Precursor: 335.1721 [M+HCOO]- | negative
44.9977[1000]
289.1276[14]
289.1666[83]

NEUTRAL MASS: 290.1743
FORMULA: C15H22N4O2
FRAGMENTS: 289.1666 C15H21N4O2-
NEUTRAL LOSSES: CH2O2 (formic acid from the adduct) to 289.1666
SMILES: Cc1noc(C)c1C(C)(C)NC(=O)c1cnn(C(C)C)c1
INSTRUMENT: Orbitrap ID-X
COLLISION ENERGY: NCE 15%
